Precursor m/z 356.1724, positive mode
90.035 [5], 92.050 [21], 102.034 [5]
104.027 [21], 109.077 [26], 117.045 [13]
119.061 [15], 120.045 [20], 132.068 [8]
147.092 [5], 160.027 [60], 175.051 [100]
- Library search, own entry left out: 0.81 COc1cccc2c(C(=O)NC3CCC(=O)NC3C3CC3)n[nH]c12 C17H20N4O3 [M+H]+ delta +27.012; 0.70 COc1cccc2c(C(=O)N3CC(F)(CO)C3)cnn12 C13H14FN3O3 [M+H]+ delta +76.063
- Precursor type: [M+H]+
- If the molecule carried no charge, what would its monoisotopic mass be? 355.1644
- Suggest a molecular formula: C18H21N5O3
- Parent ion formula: C18H22N5O3+
- Determine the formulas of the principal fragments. 175.051 C9H7N2O2+; 132.068 C8H8N2+; 120.045 C7H6NO+; 119.061 C7H7N2+; 117.045 C7H5N2+; 109.077 C6H9N2+; 92.050 C6H6N+; 90.035 C6H4N+
- SMILES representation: COc1cccc2c(C(=O)NC3CCOC3c3cnn(C)c3C)n[nH]c12
- Which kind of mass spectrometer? Bruker timsTOF Pro 2
- Collision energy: 60 eV
- CCS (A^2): 190.8
